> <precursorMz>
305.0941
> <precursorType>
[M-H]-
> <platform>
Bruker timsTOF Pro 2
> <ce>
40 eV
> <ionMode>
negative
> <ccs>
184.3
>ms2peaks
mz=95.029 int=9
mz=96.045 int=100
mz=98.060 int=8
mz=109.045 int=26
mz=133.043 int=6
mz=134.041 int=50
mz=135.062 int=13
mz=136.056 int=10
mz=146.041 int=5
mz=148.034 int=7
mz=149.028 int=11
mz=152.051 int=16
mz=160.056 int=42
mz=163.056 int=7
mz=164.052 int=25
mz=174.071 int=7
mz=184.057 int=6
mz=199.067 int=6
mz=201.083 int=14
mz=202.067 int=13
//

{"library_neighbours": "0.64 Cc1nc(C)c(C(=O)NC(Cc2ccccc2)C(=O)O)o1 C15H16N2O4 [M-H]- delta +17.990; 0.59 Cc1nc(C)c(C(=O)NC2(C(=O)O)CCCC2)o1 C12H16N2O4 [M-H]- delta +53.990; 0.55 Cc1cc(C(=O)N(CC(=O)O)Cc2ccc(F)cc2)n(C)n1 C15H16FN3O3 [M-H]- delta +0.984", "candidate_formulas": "C15H15FN2O4 (-0.7 ppm), C16H19O4P (-2.3 ppm), C11H19FN4OS2 (+9.6 ppm); 51 CHNOPSFCl formulas within 10 ppm", "formula": "C15H15FN2O4", "precursor_ion": "C15H14FN2O4-", "smiles": "Cc1nc(C)c(C(=O)N(CC(=O)O)Cc2ccc(F)cc2)o1", "name": "2-[1-(2,4-dimethyl-1,3-oxazol-5-yl)-N-[(4-fluorophenyl)methyl]formamido]acetic acid"}
